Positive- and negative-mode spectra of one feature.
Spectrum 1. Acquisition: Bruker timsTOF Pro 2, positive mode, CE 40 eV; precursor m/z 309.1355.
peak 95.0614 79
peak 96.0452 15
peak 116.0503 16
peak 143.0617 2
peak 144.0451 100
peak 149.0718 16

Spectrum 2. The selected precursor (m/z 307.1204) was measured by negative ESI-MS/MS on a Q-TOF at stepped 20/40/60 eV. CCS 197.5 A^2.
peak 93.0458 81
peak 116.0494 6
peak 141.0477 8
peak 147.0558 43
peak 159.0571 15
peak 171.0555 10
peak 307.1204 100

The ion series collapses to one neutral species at 308.1282 from 309.1355 as [M+H]+; 308.1277 from 307.1204 as [M-H]-.
Question: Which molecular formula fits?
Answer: C17H16N4O2
Question: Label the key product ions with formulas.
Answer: from the [M+H]+ precursor, 149.0718 C8H9N2O+, 144.0451 C9H6NO+, 116.0503 C8H6N+, 95.0614 C5H7N2+
Question: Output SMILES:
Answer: O=C(CCNC(=O)c1ccc2[nH]ccc2c1)Nc1ccncc1
